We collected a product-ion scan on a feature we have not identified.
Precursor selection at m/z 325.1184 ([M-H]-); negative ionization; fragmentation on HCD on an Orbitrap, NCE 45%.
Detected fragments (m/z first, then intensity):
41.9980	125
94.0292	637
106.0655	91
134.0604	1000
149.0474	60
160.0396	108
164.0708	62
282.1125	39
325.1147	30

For [M-H]- the neutral molecule weighs 325.1184 + 1.0073 = 326.1257.
5 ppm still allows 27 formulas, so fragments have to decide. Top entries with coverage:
C12H19N6O3P +0.2 ppm, 98%
C18H18N2O4 -3.0 ppm, 100%
C9H20FN6O4P -3.3 ppm, 100%
Parsimony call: C18H18N2O4 (-3.0 ppm, RDBE 11) beats C9H20FN6O4P, which covers the fragments equally but needs more heteroatom kinds.
Product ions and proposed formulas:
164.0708 C9H10NO2-, loss of C9H7NO2
160.0396 C9H6NO2-, loss of C9H11NO2
149.0474 C8H7NO2-, loss of C10H10NO2
134.0604 C8H8NO-, loss of C10H9NO3
106.0655 C7H8N-, loss of C11H9NO4
94.0292 C5H4NO-, loss of C13H13NO3
41.9980 CNO-, loss of C17H17NO3; cyanate
Structural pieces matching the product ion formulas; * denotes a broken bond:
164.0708 *c1c(OC)cc(=O)n2c1CCC2
160.0396 *C(=O)Nc1ccc(C(C)=O)cc1
149.0474 *Oc1cc(=O)n2c(c1*)CCC2
134.0604 *Nc1ccc(C(C)=O)cc1
Our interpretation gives N-(4-acetylphenyl)-7-methoxy-5-oxo-1,2,3,5-tetrahydroindolizine-8-carboxamide (C18H18N2O4): COc1cc(=O)n2c(c1C(=O)Nc1ccc(C(C)=O)cc1)CCC2
